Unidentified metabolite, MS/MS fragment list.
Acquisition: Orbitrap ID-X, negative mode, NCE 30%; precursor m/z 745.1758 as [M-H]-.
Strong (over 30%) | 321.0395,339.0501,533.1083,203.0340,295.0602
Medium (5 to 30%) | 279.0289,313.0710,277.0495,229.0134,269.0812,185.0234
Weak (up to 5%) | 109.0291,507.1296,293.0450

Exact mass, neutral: 746.1847
Any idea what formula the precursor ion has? C38H33O16-
Which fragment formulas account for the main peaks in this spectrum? 533.1083 C28H21O11-, 339.0501 C18H11O7-, 321.0395 C18H9O6-, 295.0602 C17H11O5-, 203.0340 C11H7O4-
Give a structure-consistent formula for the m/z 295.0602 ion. C17H11O5-
If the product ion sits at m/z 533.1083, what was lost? C10H12O5
What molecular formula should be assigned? C38H34O16
RDB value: 22
What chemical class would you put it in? 2-arylbenzofuran flavonoids
From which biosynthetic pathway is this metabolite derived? Shikimates and Phenylpropanoids > Lignans
What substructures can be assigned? ester; phenol; methoxy; benzene ring
Which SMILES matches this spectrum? COC(=O)C(Cc1ccc(O)c(O)c1)OC(=O)C=Cc1ccc(O)c2c1C(C(=O)OC(Cc1ccc(O)c(O)c1)C(=O)OC)C(c1ccc(O)c(O)c1)O2
Compound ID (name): Dimethyl lithospermate B
